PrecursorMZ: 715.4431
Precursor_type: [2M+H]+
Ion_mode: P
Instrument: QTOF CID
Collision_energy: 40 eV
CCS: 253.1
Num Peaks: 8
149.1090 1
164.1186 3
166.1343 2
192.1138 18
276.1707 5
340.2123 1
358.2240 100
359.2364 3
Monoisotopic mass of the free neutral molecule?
357.2165
Formula:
C19H27N5O2
Calculated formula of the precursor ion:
C38H55N10O4+
Fragment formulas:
358.2240 C19H28N5O2+; 276.1707 C15H22N3O2+; 192.1138 C10H14N3O+; 164.1186 C9H14N3+
Write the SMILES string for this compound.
Cn1cc(C2OCCCC2C(=O)N2CCC(c3ccnn3C)CC2)cn1
